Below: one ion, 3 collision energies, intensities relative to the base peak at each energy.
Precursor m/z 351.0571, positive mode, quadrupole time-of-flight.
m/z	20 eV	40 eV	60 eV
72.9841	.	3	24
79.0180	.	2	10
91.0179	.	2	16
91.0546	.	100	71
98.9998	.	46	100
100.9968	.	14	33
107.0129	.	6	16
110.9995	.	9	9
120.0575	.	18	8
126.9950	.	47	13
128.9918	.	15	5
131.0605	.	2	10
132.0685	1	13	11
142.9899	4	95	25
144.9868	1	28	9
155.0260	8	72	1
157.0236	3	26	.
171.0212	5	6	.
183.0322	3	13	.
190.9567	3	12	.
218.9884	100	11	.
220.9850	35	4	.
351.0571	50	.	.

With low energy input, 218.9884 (C8H8ClO3S+) is the prominent product ion; with high energy input, 98.9998 (C5H4Cl+) is.
1. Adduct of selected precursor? [M+H]+
2. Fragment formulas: 218.9884 C8H8ClO3S+; 190.9567 C6H4ClO3S+; 155.0260 C8H8ClO+; 132.0685 C8H8N2+; 126.9950 C6H4ClO+; 98.9998 C5H4Cl+; 91.0546 C7H7+; 91.0179 C6H3O+
3. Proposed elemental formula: C16H15ClN2O3S
4. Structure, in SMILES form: c1cc(Cl)c(OCC)cc1S(=O)(=O)n1c(C)nc2ccccc21
5. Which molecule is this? 1-(4-chloro-3-ethoxybenzenesulfonyl)-2-methyl-1H-1,3-benzodiazole
